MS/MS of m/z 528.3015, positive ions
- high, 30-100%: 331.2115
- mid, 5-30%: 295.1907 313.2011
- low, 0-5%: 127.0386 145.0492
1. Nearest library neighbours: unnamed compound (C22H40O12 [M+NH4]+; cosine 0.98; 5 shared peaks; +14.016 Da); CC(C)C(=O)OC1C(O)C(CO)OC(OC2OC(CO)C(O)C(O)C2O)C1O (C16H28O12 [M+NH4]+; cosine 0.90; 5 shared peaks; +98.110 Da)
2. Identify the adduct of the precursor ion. [M+NH4]+
3. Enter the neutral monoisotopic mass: 510.2676
4. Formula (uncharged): C23H42O12
5. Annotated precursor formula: C23H46NO12+
6. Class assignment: Lipids and lipid-like molecules > Saccharolipids
7. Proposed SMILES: CC(C)CCCCCCCC(=O)OCC1OC(OC2OC(CO)C(O)C(O)C2O)C(O)C(O)C1O
8. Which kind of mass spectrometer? Orbitrap ID-X
9. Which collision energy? NCE 15
